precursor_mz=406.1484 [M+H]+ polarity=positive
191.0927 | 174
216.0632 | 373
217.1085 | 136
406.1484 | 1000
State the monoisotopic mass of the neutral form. 405.1413. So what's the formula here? C19H18F3N5O2. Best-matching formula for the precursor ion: C19H19F3N5O2+. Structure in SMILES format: Cc1cc(C)n(-c2ccc(=O)n(CCNC(=O)c3cccc(C(F)(F)F)c3)n2)n1. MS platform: Orbitrap ID-X. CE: 20% (normalized).
